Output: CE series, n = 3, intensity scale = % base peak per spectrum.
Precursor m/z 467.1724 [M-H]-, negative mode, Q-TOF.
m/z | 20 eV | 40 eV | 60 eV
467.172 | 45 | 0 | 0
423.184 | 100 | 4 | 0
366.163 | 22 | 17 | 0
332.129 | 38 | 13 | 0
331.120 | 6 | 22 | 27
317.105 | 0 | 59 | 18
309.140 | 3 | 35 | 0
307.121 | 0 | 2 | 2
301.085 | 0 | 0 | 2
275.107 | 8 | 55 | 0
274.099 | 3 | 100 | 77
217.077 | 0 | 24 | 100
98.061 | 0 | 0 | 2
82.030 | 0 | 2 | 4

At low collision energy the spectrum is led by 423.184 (C26H23N4O2-); at high energy, 217.077 (C15H9N2-) takes over.
Elemental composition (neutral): C27H24N4O4
Compound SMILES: Cn1cc(C=C2CN(Cc3ccccc3)Cc3c2nc2ccccc2c3C(=O)O)c(=O)n(C)c1=O
